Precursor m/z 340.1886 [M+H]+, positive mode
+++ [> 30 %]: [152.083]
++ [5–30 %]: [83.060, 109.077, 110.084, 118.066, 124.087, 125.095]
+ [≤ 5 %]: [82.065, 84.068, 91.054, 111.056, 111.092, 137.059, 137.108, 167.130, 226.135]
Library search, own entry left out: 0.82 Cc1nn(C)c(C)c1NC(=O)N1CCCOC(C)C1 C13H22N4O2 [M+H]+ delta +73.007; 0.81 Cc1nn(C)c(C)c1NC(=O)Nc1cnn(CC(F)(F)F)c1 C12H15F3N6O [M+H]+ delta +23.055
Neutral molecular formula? C17H21N7O
Note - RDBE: 11
Write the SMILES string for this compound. Cc1ccc(-c2nnn(C(C)C(=O)Nc3c(C)nn(C)c3C)n2)cc1
State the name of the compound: 2-[5-(4-methylphenyl)-2H-1,2,3,4-tetrazol-2-yl]-N-(1,3,5-trimethyl-1H-pyrazol-4-yl)propanamide
Instrument: Bruker timsTOF Pro 2
Collision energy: 40 eV
CCS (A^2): 191.2
